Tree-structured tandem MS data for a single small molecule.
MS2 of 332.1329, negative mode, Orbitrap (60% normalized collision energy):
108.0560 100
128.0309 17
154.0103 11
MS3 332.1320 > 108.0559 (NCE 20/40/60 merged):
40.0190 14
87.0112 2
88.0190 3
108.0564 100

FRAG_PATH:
C16H16F2N5O- -(C11H10F2N2O)-> C5H6N3-
What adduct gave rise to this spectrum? [M-H]-
Give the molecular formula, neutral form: C16H17F2N5O
Report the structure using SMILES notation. Cc1ccc(N2CCN(C(=O)Nc3cc(F)cc(F)c3)CC2)nn1
